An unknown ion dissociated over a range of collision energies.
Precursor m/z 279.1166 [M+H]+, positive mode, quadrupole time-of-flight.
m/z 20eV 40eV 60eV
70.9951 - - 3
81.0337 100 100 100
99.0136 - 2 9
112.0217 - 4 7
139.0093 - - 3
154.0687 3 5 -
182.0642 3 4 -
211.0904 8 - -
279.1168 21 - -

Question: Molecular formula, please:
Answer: C14H18N2O2S
Question: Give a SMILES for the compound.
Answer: CC(C)Cc1csc(CC(=O)NCc2ccco2)n1
